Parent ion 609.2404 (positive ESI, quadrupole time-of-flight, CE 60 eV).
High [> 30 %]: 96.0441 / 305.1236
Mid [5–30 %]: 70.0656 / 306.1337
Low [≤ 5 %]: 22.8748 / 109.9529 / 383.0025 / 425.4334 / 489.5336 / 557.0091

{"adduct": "[2M+H]+", "formula": "C14H16N4O4", "precursor_ion": "C28H33N8O8+", "fragments": "96.0441 C5H6NO+; 70.0656 C4H8N+", "diagnostic_ions": "70.0656 = pyrrolinium (proline/pyrrolidine immonium)", "name": "5-methyl-3-{2-oxo-2-[(3R)-3-(pyridin-4-yloxy)pyrrolidin-1-yl]ethyl}-2,3-dihydro-1,3,4-oxadiazol-2-one", "smiles": "c1cc(OC2CCN(C(=O)Cn3nc(C)oc3=O)C2)ccn1"}
